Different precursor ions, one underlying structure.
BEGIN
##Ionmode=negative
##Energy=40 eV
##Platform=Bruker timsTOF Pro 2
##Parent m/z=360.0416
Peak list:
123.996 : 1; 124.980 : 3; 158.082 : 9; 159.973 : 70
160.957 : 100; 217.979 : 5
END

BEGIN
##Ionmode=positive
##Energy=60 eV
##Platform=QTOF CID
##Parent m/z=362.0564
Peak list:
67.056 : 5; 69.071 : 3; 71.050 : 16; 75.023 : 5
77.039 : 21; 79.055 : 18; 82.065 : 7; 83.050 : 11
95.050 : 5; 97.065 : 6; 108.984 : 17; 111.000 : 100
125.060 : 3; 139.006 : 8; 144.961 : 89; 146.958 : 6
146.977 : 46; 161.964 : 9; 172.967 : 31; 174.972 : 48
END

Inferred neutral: 361.0489 from 360.0416 as [M-H]-, 361.0491 from 362.0564 as [M+H]+
Question: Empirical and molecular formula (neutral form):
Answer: C15H17Cl2NO5
Question: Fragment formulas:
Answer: from the [M+H]+ precursor, 174.972 C7H5Cl2O+; 146.977 C6H5Cl2+; 144.961 C6H3Cl2+; 111.000 C6H4Cl+; 77.039 C6H5+
Question: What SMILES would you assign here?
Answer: Clc1cc(Cl)ccc1OCC(=O)NC1(CC(=O)O)CCOCC1
